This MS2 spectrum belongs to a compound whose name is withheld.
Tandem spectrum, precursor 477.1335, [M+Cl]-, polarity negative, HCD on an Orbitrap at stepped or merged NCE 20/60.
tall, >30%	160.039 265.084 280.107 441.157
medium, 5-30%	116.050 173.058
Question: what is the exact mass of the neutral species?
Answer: 442.1641
Question: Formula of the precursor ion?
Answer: C25H22ClN4O4-
Question: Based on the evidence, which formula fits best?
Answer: C25H22N4O4
Question: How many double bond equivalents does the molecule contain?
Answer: 17
Question: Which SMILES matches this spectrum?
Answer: O=C(NCC(=O)Nc1ccc2nc(C)n(-c3ccc(OC)cc3)c(=O)c2c1)c1ccccc1
